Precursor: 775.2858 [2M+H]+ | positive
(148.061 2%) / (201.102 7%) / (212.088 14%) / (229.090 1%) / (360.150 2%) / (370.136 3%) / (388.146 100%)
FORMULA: C20H19F2N3O3
FRAGMENTS: 388.146 C20H20F2N3O3+, 212.088 C11H12F2NO+, 201.102 C12H13N2O+
GROUPS: lactam, aniline nitrogen, benzene ring
SMILES: O=C1Cc2cc(NC3CCCN(c4ccc(OC(F)F)cc4)C3=O)ccc2N1
INSTRUMENT: Bruker timsTOF Pro 2
COLLISION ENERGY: 40 eV
CCS: 269.8
